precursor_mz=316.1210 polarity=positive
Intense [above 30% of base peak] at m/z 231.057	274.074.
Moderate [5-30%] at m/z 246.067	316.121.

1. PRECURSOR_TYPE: [M+H]+
2. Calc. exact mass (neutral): 315.1132
3. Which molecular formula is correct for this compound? C15H14FN5O2
4. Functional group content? amide; benzene ring; furan; aryl fluoride
5. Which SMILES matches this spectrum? CC(C)n1nnnc1-c1ccc(NC(=O)c2ccoc2)cc1F
6. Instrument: Bruker timsTOF Pro 2
7. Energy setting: 20 eV
8. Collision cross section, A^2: 175.1
